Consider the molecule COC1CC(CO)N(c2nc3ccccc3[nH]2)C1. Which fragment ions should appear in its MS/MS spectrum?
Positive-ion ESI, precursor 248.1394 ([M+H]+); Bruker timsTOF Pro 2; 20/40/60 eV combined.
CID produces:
118.053 : 9 "C7H6N2+"
131.061 : 7 "C8H7N2+"
133.065 : 12
146.072 : 7 "C8H8N3+"
158.072 : 17 "C9H8N3+"
172.087 : 10 "C10H10N3+"
198.103 : 12 "C12H12N3+"
248.140 : 100 "C13H18N3O2+"
